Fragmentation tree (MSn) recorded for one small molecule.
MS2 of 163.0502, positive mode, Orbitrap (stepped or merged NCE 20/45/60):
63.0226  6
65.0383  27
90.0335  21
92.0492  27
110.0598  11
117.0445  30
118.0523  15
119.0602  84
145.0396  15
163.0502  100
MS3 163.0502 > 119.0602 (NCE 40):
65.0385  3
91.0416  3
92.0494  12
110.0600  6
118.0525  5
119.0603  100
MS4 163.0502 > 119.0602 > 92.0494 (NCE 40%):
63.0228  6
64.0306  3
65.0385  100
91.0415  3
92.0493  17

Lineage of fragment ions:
C8H7N2O2+ -(CO2)-> C7H7N2+ -(CHN)-> C6H6N+
1. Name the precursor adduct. [M+H]+
2. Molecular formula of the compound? C8H6N2O2
3. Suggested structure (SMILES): O=C(O)c1c[nH]c2ncccc12
